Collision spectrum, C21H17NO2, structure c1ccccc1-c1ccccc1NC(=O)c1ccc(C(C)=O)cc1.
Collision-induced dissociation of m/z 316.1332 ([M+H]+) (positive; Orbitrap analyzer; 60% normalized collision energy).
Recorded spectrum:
**dominant (over 30%)** 91.054, 147.045
**intermediate (5 to 30%)** 43.018, 119.050, 137.060
**minor (up to 5%)** 65.039
